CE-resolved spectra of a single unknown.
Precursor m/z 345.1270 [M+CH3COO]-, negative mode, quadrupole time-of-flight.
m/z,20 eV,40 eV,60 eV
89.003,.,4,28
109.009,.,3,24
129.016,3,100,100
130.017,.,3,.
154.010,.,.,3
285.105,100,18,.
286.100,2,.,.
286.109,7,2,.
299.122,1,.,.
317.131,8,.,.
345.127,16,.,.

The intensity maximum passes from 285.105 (C13H15F2N2O3-) at low energy to 129.016 (C6H3F2O-) at high energy.
Top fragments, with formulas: 285.105 C13H15F2N2O3-, 129.016 C6H3F2O-. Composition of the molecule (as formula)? C13H16F2N2O3. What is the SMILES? c1(C(=O)NCC2CNCCO2)c(F)ccc(F)c1OC. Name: 3,6-difluoro-2-methoxy-N-[(morpholin-2-yl)methyl]benzamide.
